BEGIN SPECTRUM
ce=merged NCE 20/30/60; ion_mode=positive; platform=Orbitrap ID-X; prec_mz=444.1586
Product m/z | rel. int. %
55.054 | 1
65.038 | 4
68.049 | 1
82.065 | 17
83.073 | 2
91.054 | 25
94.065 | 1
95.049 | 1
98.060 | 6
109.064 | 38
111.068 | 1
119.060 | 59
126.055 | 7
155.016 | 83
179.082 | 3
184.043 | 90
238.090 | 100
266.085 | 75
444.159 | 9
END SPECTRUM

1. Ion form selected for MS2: [M+H]+
2. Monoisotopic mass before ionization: 443.1515
3. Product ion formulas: 238.090 C12H16NO2S+, 184.043 C8H10NO2S+, 155.016 C7H7O2S+, 119.060 C7H7N2+, 109.064 C7H9O+, 91.054 C7H7+, 82.065 C5H8N+, 65.038 C5H5+
4. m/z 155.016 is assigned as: C7H7O2S+
5. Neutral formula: C22H25N3O5S
6. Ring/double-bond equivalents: 12
7. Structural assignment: COc1cccc(-c2noc(C3CCN(S(=O)(=O)c4ccc(C)cc4)CC3)n2)c1OC
